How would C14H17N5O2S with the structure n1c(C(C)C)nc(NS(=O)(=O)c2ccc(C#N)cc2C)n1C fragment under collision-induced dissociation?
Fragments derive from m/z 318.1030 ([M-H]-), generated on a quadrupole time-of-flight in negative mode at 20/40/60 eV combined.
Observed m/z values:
BIG PEAKS: m/z 318.1035 [C14H16N5O2S-] / 254.1412
MID-SIZE PEAKS: m/z 227.1306 / 162.0022 [C8H4NOS-] / 156.0571 / 138.0912 / 134.0075 [C7H4NS-] / 132.0459 / 131.0381
SMALL PEAKS: m/z 239.1175 / 238.1089 / 139.0985 [C6H11N4-] / 137.0830 [C6H9N4-] / 131.0617 / 124.0755 / 116.0520 [C8H6N-] / 110.0725 [C5H8N3-]
